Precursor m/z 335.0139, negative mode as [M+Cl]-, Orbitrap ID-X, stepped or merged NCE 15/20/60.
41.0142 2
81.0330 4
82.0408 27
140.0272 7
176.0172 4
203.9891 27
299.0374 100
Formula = C11H13ClN4O2S
Fragments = 299.0374 C11H12ClN4O2S-, 203.9891 C7H7ClNO2S-, 176.0172 C9H6NOS-, 82.0408 C3H4N3-, 81.0330 C3H3N3-
Smiles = Cc1ccc(Cl)cc1S(=O)(=O)NCCc1ncn[nH]1
